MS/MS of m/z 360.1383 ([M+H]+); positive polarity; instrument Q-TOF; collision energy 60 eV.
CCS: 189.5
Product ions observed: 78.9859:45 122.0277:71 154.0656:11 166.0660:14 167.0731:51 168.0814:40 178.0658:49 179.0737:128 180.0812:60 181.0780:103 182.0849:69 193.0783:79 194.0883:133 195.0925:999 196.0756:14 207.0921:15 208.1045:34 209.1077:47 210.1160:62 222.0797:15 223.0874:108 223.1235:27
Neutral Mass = 359.1304
Candidate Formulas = C18H21N3O3S (+1.8 ppm), C17H23ClFNO4 (+2.9 ppm), C16H20F3N3OS (+8.6 ppm); 80 CHNOPSFCl formulas within 10 ppm
Formula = C18H21N3O3S
Precursor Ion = C18H22N3O3S+
Groups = amide; sulfonamide; benzene ring; indole
Smiles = CCn1c2ccccc2c2cc(NC(=O)CN(C)S(C)(=O)=O)ccc21
